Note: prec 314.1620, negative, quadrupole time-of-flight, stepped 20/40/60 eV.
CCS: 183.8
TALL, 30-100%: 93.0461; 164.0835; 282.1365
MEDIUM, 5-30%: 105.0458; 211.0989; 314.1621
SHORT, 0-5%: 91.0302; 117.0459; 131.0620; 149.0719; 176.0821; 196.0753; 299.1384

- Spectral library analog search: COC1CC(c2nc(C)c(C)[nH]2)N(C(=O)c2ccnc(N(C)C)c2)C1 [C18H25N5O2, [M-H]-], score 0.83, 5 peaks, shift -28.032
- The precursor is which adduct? [M-H]-
- What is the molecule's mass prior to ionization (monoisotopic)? 315.1695
- Formula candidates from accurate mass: C16H21N5O2 (-0.8 ppm), C11H21F4N5O (+3.3 ppm), C11H24F3N5S (-3.7 ppm), C13H27F2NO3S (+4.1 ppm); 22 CHNOPSFCl formulas within 10 ppm
- Chemical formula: C16H21N5O2
- Fragment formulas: 282.1365 C15H16N5O-, 164.0835 C8H10N3O-, 93.0461 C5H5N2-
- Name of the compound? N-ethyl-6-[(4R)-2-(1H-imidazol-2-yl)-4-methoxypyrrolidin-1-yl]pyridine-3-carboxamide
- SMILES: N(CC)C(=O)c1ccc(N2CC(OC)CC2c2ncc[nH]2)nc1
